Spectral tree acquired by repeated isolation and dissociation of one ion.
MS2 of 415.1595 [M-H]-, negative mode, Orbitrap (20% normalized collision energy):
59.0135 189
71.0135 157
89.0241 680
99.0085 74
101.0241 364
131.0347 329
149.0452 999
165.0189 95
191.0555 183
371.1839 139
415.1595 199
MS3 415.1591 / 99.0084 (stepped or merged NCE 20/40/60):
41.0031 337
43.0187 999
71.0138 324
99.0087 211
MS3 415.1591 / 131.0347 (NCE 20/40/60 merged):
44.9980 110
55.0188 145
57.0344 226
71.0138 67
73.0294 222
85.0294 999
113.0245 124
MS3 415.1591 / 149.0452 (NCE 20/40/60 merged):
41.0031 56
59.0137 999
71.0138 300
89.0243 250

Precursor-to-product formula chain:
C19H27O10-, minus C15H24O7 gives C4H3O3-
C19H27O10-, minus C14H20O6 gives C5H7O4-
C19H27O10-, minus C14H18O5 gives C5H9O5-
- Provide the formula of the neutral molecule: C19H28O10
- What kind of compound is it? Organooxygen compounds / Carbohydrates and carbohydrate conjugates
- Identify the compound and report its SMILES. C1(O)C(OCC2OC(OCCc3ccccc3)C(O)C(O)C2O)OCC1(O)CO
- Name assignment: Icariside D1
